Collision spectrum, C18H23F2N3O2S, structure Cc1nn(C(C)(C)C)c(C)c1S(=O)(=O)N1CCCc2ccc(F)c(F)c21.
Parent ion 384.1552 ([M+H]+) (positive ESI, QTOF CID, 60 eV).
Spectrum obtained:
idx	mz	I(rel) %
1	168.062	100
2	169.070	50
3	96.069	39
4	148.056	11
5	95.061	11
6	154.047	10
7	153.039	4
8	150.071	4
9	159.023	3
10	121.045	2
11	140.043	2
